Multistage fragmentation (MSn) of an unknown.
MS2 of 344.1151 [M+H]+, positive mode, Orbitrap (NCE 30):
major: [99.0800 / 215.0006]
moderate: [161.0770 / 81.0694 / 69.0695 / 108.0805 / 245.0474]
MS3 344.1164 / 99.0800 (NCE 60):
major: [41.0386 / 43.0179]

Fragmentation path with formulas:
C15H22NO6S+, minus C9H11NO5S gives C6H11O+
FORMULA	C15H21NO6S
SMILES	CN(CC1CCOCC1)S(=O)(=O)c1ccc(OCC(=O)O)cc1
